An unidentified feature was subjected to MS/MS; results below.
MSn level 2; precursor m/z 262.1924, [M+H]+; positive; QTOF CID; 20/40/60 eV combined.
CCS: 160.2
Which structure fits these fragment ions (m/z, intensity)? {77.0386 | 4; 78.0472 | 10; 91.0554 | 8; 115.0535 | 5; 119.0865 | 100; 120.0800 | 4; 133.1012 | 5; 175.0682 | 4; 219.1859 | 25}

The [M+H]+ assignment implies a neutral mass of 262.1924 - 1.0073 = 261.1851 Da.
Within 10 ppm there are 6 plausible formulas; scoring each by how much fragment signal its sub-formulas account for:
C12H24FN3O2 -0.5 ppm, 87%
C13H28NO2P -2.5 ppm, 21%
C15H23N3O +3.9 ppm, 98%
C8H20FN9 +9.8 ppm, 73%
On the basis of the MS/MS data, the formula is C15H23N3O (+3.9 ppm; 6 rings and double bonds).
The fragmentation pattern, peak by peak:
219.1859 C14H23N2+, loss of isocyanic acid (CHNO)
119.0865 C9H11+, loss of C6H13N3O
115.0535 C9H7+, loss of C6H17N3O
91.0554 C7H7+, loss of C8H17N3O; benzyl/tropylium
78.0472 C6H6+, loss of C9H18N3O
Suggested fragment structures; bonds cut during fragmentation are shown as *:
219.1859 *N1CCCN(Cc2ccc(C)cc2C)CC1
119.0865 *Cc1ccc(C)cc1C
Identified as c1c(C)ccc(CN2CCCN(C(N)=O)CC2)c1C (molecular formula C15H23N3O).
